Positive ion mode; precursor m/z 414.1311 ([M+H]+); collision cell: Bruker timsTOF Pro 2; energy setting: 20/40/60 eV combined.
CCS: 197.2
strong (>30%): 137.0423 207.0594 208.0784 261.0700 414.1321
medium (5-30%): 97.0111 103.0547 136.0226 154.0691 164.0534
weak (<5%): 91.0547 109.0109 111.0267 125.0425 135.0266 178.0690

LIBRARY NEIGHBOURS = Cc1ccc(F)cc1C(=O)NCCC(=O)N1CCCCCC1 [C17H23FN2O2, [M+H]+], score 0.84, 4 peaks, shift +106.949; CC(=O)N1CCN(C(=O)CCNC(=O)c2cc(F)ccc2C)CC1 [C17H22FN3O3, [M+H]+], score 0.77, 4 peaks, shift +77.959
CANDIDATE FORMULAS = C18H24FN3O3S2 (-1.2 ppm), C21H23N3O2S2 (+1.6 ppm), C20H22F3NO3S (-8.3 ppm); 178 CHNOPSFCl formulas within 10 ppm
FORMULA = C21H23N3O2S2
SMILES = CC1c2ccsc2CCN1C(=O)CCn1cnc2sc3c(c2c1=O)CCCC3
